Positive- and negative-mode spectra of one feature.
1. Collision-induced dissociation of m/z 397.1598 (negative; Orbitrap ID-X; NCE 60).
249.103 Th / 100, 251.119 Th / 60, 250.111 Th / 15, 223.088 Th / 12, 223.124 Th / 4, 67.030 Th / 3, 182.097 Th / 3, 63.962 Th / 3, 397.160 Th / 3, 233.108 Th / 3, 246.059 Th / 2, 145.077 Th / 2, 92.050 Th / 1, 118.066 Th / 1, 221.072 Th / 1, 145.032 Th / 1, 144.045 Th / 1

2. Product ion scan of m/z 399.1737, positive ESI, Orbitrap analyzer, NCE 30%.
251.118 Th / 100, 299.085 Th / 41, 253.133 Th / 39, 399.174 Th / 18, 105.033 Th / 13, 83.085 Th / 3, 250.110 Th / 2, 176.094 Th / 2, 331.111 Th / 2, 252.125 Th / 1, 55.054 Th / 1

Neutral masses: 398.1671 from 397.1598 as [M-H]-, 398.1664 from 399.1737 as [M+H]+.
FORMULA	C22H26N2O3S
FRAGMENTS	from the [M-H]- precursor, 251.119 C16H15N2O-; 250.111 C16H14N2O-; 249.103 C16H13N2O-; 223.124 C15H15N2-; 223.088 C14H11N2O-
SMILES	O=C(c1ccccc1)N1CCCc2ccc(NS(=O)(=O)C3CCCCC3)cc21
